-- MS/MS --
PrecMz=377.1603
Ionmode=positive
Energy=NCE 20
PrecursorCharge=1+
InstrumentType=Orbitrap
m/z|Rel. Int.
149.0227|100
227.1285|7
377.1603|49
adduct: [M+H]+
formula: C21H20N4O3
fragments: 227.1285 C13H15N4+, 149.0227 C8H5O3+
smiles: O=C(c1ccc2c(c1)OCO2)N1CCN(c2cc(-c3ccccc3)[nH]n2)CC1
